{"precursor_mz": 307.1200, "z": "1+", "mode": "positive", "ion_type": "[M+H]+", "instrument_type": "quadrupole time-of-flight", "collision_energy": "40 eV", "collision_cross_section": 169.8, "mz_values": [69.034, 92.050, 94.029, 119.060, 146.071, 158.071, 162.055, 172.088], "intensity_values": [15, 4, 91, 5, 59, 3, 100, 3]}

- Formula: C17H14N4O2
- Which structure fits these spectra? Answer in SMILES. Cc1oc(-c2ccco2)nc1Cn1ccnc1-c1ccccn1
